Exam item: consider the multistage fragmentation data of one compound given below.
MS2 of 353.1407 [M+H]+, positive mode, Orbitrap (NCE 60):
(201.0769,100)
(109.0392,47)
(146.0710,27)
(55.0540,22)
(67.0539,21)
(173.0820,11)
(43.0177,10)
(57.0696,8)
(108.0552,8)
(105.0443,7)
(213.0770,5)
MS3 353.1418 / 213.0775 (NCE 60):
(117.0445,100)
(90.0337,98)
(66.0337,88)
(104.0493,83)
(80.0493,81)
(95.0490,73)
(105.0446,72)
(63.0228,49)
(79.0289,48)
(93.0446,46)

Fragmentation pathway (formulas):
C16H19F2N4O3+, minus C5H10F2O2 gives C11H9N4O+
FORMULA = C16H18F2N4O3
SMILES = Cc1c(C(=O)Nc2ccc(OC(F)F)nc2)cnn1C1CCOCC1
